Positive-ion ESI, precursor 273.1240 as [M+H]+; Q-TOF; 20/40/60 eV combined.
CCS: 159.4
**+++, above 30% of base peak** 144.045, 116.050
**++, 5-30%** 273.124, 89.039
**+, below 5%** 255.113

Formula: C15H16N2O3
Precursor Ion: C15H17N2O3+
Fragments: 144.045 C9H6NO+, 116.050 C8H6N+
Smiles: O=C(O)C1CCCN(C(=O)c2ccc3[nH]ccc3c2)C1
